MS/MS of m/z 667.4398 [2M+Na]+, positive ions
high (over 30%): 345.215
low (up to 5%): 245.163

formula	C18H30N2O3
groups	amide, carbamate
smiles	CC(C)COC(=O)N1CCCN(C(=O)C2C3CCCCC32)CC1
instrument	Bruker timsTOF Pro 2
collision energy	60 eV
ccs	255.7
